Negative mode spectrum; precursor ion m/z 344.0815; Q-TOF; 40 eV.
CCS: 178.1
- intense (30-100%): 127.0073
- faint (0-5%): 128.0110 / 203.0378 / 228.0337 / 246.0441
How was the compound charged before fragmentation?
[M-H]-
Monoisotopic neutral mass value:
345.0880
Formulas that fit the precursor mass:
C17H16ClN3O3 (+2.2 ppm), C12H22ClFNO5P (-5.9 ppm), C18H11N5O3 (+7.5 ppm); 85 CHNOPSFCl formulas within 10 ppm
Which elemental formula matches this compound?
C17H16ClN3O3
Annotated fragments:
127.0073 C5H4ClN2-
Which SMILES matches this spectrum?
O=C(Nc1ccc(Cl)cn1)c1ccccc1NC(=O)C1CCOC1
